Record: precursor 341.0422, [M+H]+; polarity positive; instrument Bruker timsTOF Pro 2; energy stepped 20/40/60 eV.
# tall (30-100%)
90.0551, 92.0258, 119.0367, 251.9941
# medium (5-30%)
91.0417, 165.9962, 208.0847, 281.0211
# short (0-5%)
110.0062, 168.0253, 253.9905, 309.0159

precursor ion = C11H12F3N2O5S+
formula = C11H11F3N2O5S
groups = ester; amide; methoxy; aniline nitrogen; sulfonamide; benzene ring; trifluoromethyl
name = methyl 2-{[2-(trifluoromethanesulfonamido)phenyl]formamido}acetate
smiles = COC(=O)CNC(=O)c1ccccc1NS(=O)(=O)C(F)(F)F
